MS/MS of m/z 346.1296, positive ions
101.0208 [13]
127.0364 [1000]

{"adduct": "[M+H]+", "candidate_formulas": "C16H21F2NO3S (+3.8 ppm), C12H20FN7S2 (+5.1 ppm), C18H20ClN3O2 (-6.0 ppm), C12H24ClNO8 (+9.5 ppm); 62 CHNOPSFCl formulas within 10 ppm", "formula": "C16H21F2NO3S", "smiles": "c1(F)cccc(F)c1CN(C(=O)C(C)S(C)(=O)=O)C1CCCC1", "instrument": "Bruker timsTOF Pro 2", "collision_energy": "40 eV"}
